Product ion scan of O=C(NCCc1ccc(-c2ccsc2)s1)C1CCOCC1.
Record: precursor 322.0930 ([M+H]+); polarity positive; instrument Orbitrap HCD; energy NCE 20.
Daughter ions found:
57.0698 : 3, 67.0540 : 5, 85.0646 : 48, 113.0595 : 18, 130.0861 : 13, 193.0140 : 100, 210.0406 : 65, 322.0929 : 71
